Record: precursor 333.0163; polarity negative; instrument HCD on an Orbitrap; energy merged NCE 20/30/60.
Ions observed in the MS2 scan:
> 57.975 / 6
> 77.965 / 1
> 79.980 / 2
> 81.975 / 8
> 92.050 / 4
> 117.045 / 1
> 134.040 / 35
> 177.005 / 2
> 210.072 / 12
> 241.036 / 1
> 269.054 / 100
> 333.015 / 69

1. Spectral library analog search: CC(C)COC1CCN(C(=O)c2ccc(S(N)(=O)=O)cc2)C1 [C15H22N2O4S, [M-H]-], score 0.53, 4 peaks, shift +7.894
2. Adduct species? [M-H]-
3. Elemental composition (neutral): C15H11FN2O2S2
4. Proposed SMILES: NS(=O)(=O)c1ccc(-c2sncc2-c2ccc(F)cc2)cc1
